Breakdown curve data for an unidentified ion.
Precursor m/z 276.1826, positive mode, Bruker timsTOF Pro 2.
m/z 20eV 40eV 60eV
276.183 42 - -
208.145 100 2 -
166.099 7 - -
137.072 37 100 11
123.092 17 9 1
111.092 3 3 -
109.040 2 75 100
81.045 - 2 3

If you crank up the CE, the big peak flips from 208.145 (C11H18N3O+) to 109.040 (C5H5N2O+).
ADDUCT	[M+H]+
FRAGMENTS	208.145 C11H18N3O+, 137.072 C7H9N2O+, 123.092 C7H11N2+, 109.040 C5H5N2O+
FORMULA	C14H21N5O
SMILES	CCn1nc(C)cc1C(=O)NCC(C)Cn1cccn1
